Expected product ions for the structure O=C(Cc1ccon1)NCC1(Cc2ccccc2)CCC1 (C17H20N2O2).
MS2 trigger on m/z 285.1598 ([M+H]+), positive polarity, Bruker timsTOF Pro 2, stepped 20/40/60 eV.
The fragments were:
65.0392:4 79.0547:2 81.0704:9 82.0291:8 91.0546:100 110.0241:33 115.0548:3 117.0703:9 127.0508:22 159.1176:3 285.1607:14
CCS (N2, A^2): 163.2
